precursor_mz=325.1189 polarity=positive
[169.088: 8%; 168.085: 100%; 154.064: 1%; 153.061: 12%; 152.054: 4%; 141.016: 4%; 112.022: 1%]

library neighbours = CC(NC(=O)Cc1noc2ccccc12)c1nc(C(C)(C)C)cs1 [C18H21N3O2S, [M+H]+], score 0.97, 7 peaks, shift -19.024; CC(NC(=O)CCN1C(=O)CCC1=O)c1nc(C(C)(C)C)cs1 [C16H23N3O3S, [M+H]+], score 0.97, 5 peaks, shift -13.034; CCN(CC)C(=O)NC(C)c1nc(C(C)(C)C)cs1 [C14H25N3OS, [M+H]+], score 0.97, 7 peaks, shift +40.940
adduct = [M+H]+
formula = C16H18F2N2OS
precursor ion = C16H19F2N2OS+
fragments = 153.061 C8H11NS+, 141.016 C7H3F2O+
smiles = CC(C)(C)c1csc(CCNC(=O)c2c(F)cccc2F)n1
instrument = Bruker timsTOF Pro 2
collision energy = 40 eV
ccs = 170.9
